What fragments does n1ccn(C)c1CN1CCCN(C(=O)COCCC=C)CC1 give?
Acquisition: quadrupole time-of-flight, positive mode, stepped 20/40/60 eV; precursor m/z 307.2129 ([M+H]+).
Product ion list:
[(82.0651, 25) "C5H8N+",(95.0605, 1000) "C5H7N2+",(170.1183, 55) "C9H16NO2+",(182.1181, 449) "C10H16NO2+",(225.1603, 214) "C12H21N2O2+",(307.2131, 733) "C16H27N4O2+"]
